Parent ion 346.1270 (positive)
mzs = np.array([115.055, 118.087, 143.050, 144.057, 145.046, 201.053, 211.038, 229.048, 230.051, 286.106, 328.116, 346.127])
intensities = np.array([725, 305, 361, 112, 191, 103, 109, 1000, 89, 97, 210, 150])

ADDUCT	[M+H]+
CANDIDATE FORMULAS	C16H18F3NO4 (+2.7 ppm), C14H15N7O4 (+3.4 ppm), C16H21F2NO3S (-3.8 ppm), C12H25Cl2N3O4 (-7.2 ppm); 69 CHNOPSFCl formulas within 10 ppm
FORMULA	C16H18F3NO4
FRAGMENTS	328.116 C16H17F3NO3+, 286.106 C14H15F3NO2+, 229.048 C11H8F3O2+, 211.038 C11H6F3O+, 201.053 C10H8F3O+, 145.046 C7H7F2O+, 118.087 C5H12NO2+
SMILES	CCN(CCC(=O)O)C(=O)C1CC1c1ccccc1OC(F)(F)F
INSTRUMENT	Bruker timsTOF Pro 2
COLLISION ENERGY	20/40/60 eV combined
CCS	169.7
